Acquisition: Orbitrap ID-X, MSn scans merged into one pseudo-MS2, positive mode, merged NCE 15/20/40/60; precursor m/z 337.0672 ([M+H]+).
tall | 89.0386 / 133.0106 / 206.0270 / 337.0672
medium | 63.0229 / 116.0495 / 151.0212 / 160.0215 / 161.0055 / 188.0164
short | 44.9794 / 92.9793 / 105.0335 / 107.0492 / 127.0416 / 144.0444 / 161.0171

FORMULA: C15H16N2O3S2
SMILES: CS(=O)(=O)C1CCN(C(=O)c2ncsc2-c2ccccc2)C1
